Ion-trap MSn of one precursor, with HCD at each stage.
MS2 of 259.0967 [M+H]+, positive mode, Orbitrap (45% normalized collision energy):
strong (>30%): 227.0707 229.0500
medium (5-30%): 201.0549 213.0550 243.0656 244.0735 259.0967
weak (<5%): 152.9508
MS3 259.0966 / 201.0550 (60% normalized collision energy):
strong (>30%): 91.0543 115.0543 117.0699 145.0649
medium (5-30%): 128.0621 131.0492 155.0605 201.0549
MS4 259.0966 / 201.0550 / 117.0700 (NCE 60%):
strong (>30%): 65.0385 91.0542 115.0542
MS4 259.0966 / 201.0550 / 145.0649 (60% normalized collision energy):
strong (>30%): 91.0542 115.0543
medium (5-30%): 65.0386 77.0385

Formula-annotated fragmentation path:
C15H15O4+, minus C3H6O gives C12H9O3+, minus C2O2 gives C10H9O+
What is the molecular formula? C15H14O4. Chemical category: Phenylpropanoids and polyketides > Coumarins and derivatives > Pyranocoumarins. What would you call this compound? Xanthoxyletin. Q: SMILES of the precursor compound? COc1c2c(cc3oc(=O)ccc13)OC(C)(C)C=C2.
